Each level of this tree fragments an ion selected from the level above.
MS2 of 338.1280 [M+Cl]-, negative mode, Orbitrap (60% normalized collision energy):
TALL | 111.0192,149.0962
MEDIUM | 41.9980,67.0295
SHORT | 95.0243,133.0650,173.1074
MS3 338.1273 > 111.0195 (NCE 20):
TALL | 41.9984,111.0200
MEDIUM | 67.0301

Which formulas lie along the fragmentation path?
C16H21ClN3O3- -(C12H18ClNO)-> C4H3N2O2-
{"formula": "C16H21N3O3", "smiles": "CC(C)(C)c1ccc(OC(C)C(=O)Nc2nonc2C)cc1"}
